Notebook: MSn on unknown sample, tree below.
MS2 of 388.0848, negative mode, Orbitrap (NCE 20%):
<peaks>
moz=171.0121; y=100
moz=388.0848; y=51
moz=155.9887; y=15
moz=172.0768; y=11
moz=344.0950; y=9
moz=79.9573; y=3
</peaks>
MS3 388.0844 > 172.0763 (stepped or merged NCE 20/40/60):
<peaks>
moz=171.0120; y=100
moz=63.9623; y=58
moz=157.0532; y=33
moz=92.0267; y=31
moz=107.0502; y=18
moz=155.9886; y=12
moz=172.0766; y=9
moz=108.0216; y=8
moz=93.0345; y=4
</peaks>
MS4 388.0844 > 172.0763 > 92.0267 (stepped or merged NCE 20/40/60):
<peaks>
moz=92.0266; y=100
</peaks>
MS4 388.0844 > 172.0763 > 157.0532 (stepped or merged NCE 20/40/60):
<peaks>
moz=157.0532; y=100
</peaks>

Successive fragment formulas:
C19H18NO6S- -(C8H8O5S)-> C11H10NO- -(C5H6N)-> C6H4O-
C19H18NO6S- -(C8H8O5S)-> C11H10NO- -(CH3)-> C10H7NO-
Precursor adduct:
[M-H]-
Elemental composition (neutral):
C19H19NO6S
Proper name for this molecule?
Indeglitazar
Enter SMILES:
COc1ccc(S(=O)(=O)n2cc(CCC(=O)O)c3cc(OC)ccc32)cc1
